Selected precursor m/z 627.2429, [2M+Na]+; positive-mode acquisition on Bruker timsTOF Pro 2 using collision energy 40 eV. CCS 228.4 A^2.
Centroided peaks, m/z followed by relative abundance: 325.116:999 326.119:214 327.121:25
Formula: C16H18N2O4
Fragments: 325.116 C16H18N2NaO4+
